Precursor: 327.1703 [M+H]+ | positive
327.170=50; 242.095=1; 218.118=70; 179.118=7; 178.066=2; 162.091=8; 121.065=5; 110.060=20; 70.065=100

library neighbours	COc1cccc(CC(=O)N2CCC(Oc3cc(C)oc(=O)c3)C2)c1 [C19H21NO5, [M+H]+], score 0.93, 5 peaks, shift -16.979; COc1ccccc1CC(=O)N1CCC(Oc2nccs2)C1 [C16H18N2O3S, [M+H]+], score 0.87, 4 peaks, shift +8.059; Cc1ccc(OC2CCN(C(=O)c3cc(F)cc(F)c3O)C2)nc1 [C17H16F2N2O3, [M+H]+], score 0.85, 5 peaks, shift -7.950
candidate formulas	C19H22N2O3 (-0.1 ppm), C12H22N8OS (-2.2 ppm), C15H26F3O2P (+2.4 ppm), C13H23N6O2P (+3.1 ppm); 18 CHNOPSFCl formulas within 5 ppm
formula	C19H22N2O3
precursor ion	C19H23N2O3+
diagnostic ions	121.065 = methoxybenzyl, 70.065 = pyrrolinium (proline/pyrrolidine immonium)
smiles	COc1ccc(CC(=O)N2CCC(Oc3ccc(C)cn3)C2)cc1
instrument	Orbitrap ID-X
collision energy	NCE 20%
